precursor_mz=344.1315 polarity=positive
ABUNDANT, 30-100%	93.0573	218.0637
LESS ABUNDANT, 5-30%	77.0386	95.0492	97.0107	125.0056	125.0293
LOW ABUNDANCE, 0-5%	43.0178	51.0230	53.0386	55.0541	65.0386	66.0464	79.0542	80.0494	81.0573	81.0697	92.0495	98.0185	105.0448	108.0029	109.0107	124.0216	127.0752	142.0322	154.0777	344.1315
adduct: [M+H]+
neutral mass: 343.1242
formula: C19H21NO3S
smiles: CC1CC(C(=O)N=S(=O)(c2ccccc2)c2ccccc2)CCO1
instrument: Orbitrap ID-X, MSn scans merged into one pseudo-MS2
collision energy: stepped or merged NCE 15/20/40/60
